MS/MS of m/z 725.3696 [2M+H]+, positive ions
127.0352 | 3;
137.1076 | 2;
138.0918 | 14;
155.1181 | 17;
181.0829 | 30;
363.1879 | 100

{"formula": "C20H24F2N2O2", "precursor_ion": "C40H49F4N4O4+", "smiles": "O=C1CCC(NC(=O)C2(c3cc(F)cc(F)c3)CCCC2)C2(CCC2)N1", "instrument": "Bruker timsTOF Pro 2", "collision_energy": "20/40/60 eV combined", "ccs": "264.6"}
